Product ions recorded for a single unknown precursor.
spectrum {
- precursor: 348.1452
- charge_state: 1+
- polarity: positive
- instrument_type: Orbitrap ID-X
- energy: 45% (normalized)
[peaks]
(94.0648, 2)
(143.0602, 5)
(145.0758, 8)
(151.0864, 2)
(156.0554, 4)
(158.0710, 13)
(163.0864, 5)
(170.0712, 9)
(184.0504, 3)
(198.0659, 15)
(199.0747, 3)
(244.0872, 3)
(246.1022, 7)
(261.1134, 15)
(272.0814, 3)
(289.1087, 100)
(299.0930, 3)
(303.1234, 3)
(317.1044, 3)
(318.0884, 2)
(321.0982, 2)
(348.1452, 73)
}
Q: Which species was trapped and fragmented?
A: [M+H]+
Q: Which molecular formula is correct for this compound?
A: C19H17N5O2
Q: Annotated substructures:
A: amide; aniline nitrogen; benzene ring; imidazole
Q: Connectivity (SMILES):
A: C1(c2nc3ccccc3[nH]2)=C(O)CN(c2cccc(C(=O)NC)c2)C1=N
